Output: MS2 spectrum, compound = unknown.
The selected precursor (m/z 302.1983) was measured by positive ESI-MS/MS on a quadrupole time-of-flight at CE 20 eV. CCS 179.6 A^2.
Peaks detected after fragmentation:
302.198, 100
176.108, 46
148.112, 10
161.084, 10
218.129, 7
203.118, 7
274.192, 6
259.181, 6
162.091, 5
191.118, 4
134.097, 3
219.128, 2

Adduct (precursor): [M+H]+. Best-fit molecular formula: C16H23N5O. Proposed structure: Cc1cc(C)c(NC(=O)Cn2nnnc2C(C)(C)C)c(C)c1.
